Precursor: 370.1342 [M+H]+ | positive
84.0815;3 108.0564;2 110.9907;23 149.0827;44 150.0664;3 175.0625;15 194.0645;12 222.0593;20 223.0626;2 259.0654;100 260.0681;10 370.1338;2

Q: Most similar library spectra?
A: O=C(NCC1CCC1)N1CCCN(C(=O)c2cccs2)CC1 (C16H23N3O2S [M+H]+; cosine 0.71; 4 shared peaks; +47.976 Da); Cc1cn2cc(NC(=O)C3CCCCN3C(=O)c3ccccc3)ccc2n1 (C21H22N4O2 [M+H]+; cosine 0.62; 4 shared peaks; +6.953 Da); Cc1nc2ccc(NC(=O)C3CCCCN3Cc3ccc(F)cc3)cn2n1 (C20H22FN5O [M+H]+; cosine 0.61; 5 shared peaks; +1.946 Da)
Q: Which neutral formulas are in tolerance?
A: C15H17F6N3O (-1.8 ppm), C18H19N5O2S (+2.6 ppm), C11H19F3N7O2P (-5.6 ppm); 94 CHNOPSFCl formulas within 10 ppm
Q: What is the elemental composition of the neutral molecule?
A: C18H19N5O2S
Q: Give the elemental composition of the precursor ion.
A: C18H20N5O2S+
Q: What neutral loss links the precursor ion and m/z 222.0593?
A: C7H8N4
Q: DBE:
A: 12
Q: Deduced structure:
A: Cc1nc2ccc(NC(=O)C3CCCCN3C(=O)c3cccs3)cn2n1
Q: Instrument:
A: Bruker timsTOF Pro 2
Q: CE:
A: 40 eV
Q: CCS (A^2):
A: 191.1
